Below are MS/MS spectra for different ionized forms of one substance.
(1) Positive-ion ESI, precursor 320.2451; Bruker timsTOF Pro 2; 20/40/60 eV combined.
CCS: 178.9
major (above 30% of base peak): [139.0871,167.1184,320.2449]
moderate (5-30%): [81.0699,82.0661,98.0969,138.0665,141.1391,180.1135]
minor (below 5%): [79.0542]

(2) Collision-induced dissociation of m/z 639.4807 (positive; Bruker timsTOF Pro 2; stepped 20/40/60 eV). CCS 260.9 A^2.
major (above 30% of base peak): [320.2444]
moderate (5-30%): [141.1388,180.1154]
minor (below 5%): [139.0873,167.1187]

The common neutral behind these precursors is 319.2378 from 320.2451 as [M+H]+; 319.2367 from 639.4807 as [2M+H]+.
Molecular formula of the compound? C17H29N5O. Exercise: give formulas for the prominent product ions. from the [2M+H]+ precursor, 320.2444 C17H30N5O+; 167.1187 C9H15N2O+; 141.1388 C8H17N2+; 139.0873 C7H11N2O+. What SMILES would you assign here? Cc1nn(C(C)C)c(C)c1NC(=O)N1C2CCC1CN(C)CC2.
